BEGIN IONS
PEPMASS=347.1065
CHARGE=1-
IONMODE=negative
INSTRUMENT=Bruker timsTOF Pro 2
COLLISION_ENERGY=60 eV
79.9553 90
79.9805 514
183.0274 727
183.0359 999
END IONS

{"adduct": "[M-H]-", "neutral_mass": "348.1144", "candidate_formulas": "C17H20N2O4S (-1.7 ppm), C9H20Cl2F2N8 (-5.3 ppm), C13H26Cl2O6 (+9.0 ppm); 94 CHNOPSFCl formulas within 10 ppm", "formula": "C17H20N2O4S", "smiles": "Cc1cc(C)c(S(N)(=O)=O)cc1C(=O)N(Cc1ccco1)C1CC1"}
